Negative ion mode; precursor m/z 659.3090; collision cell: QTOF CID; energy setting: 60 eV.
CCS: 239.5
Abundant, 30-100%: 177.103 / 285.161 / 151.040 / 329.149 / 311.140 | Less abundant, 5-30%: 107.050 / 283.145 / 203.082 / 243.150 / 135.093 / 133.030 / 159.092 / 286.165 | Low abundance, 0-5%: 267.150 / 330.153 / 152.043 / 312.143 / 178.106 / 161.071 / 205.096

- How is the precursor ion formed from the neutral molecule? [2M-H]-
- Give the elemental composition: C18H22N2O4
- How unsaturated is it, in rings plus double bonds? 9
- Elucidated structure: CC(=O)Nc1c(C)ccc(NC(=O)C2CC=CCC2C(=O)O)c1C
